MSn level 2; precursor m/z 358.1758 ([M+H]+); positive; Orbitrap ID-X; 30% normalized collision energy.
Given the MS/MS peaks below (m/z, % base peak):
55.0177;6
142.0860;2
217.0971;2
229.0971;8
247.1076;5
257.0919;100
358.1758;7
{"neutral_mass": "357.1689", "precursor_ion": "C19H24N3O4+", "fragments": "257.0919 C14H13N2O3+; 229.0971 C13H13N2O2+; 55.0177 C3H3O+", "formula": "C19H23N3O4", "rdbe": "10", "groups": "amide; benzene ring; pyrimidine", "smiles": "CCOc1ccc(-c2cc(=O)n(CC(=O)NCC3CCCO3)cn2)cc1"}
